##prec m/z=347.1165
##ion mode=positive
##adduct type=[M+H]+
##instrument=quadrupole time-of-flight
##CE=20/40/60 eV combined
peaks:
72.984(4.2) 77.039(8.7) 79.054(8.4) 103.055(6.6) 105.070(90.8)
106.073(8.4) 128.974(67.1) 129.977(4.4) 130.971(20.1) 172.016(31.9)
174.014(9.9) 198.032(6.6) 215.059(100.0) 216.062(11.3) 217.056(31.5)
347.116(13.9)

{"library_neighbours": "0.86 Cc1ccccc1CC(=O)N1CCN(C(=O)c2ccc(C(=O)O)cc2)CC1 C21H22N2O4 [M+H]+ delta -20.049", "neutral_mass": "346.1084", "formula": "C18H19ClN2O3", "fragments": "215.059 C9H12ClN2O2+; 128.974 C5H2ClO2+; 105.070 C8H9+", "smiles": "Cc1ccc(CC(=O)N2CCN(C(=O)c3ccc(Cl)o3)CC2)cc1"}
